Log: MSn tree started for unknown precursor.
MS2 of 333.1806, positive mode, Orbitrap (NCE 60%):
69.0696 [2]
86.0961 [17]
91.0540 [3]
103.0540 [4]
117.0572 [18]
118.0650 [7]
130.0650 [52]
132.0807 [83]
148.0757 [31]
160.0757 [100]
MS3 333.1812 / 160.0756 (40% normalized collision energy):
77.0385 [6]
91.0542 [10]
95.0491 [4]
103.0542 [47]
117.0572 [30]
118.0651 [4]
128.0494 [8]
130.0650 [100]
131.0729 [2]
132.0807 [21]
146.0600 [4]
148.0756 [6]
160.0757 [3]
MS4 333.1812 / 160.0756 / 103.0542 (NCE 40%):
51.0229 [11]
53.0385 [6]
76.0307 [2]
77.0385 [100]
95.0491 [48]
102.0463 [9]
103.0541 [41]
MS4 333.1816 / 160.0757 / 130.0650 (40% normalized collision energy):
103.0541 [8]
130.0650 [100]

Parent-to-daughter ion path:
C18H25N2O4+, minus C8H15NO3 gives C10H10NO+, minus C2H3NO gives C8H7+
C18H25N2O4+, minus C8H15NO3 gives C10H10NO+, minus CH2O gives C9H8N+
1. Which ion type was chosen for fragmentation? [M+H]+
2. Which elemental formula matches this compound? C18H24N2O4
3. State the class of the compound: Carboxylic acids and derivatives / Amino acids, peptides, and analogues
4. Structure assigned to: (2S)-2-))3-(7-Methoxy-1H-indol-1-YL)propanoyl(amino-4-methylpentanoic acid
5. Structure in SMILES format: COc1cccc2ccn(CCC(=O)NC(CC(C)C)C(=O)O)c12
